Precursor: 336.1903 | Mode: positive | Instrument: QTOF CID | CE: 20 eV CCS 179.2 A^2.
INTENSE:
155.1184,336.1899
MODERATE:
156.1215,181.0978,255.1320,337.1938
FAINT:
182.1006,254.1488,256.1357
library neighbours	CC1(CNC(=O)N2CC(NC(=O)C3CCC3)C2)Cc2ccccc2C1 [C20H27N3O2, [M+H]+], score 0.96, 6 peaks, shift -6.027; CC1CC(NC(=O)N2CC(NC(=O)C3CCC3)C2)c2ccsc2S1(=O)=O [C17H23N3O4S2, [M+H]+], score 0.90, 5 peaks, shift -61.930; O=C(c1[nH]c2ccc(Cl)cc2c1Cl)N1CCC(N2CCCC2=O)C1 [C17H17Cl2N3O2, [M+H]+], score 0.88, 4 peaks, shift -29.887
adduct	[M+H]+
neutral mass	335.1821
formula	C15H24F3N3O2
groups	amide; urea; trifluoromethyl
smiles	CCC(C)C(NC(=O)N1CC(NC(=O)C2CCC2)C1)C(F)(F)F
